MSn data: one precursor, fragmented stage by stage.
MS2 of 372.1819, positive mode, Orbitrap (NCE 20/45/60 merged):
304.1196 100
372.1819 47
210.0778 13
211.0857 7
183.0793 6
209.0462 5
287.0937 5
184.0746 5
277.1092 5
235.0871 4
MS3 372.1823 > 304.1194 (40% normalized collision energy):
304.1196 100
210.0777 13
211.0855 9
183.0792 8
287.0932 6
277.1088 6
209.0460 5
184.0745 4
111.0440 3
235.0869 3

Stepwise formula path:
C22H22N5O+ -(C5H8)-> C17H14N5O+
Precursor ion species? [M+H]+
What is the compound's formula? C22H21N5O
Putative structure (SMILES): Nc1ncnc2c1c(-c1ccc(Oc3ccccc3)cc1)nn2C1CCCC1
